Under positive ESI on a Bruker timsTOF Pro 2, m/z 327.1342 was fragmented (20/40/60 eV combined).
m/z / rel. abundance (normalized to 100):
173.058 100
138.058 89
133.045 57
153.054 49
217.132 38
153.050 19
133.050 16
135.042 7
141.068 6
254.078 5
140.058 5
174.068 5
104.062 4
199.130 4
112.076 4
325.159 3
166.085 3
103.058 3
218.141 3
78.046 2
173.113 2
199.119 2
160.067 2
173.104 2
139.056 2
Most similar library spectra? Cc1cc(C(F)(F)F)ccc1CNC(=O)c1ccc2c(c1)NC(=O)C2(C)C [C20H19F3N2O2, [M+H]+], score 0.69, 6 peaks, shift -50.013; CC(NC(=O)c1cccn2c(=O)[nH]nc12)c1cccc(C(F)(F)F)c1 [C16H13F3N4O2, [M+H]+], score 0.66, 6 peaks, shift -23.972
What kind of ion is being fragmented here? [M+NH4]+
Which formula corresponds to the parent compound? C13H18F3NO2S
Detected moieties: sulfonamide, benzene ring, trifluoromethyl
Q: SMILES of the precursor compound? CCCCS(=O)(=O)NC(C)c1cccc(C(F)(F)F)c1
